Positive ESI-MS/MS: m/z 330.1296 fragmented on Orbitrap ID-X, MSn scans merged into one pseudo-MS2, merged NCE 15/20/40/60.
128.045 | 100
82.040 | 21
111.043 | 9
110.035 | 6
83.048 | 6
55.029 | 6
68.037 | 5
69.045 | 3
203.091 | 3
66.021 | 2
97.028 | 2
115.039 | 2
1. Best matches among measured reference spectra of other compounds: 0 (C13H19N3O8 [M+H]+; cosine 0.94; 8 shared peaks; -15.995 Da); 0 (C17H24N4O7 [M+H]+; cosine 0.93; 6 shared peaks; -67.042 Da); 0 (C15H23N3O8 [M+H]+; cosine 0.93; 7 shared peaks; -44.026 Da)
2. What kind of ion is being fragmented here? [M+H]+
3. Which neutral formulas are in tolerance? C13H19N3O7 (+0.1 ppm), C11H21F2N3O4S (+0.7 ppm), C13H25ClFNO3S (-1.4 ppm), C11H25Cl2N5S (+4.7 ppm); 27 CHNOPSFCl formulas within 5 ppm
4. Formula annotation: C13H19N3O7
5. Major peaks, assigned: 128.045 C4H6N3O2+; 111.043 C4H5N3O+; 82.040 C3H4N3+
6. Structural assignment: c1cn(C2OC(COC(=O)C(C)C)C(O)C2O)c(=O)nc1NO
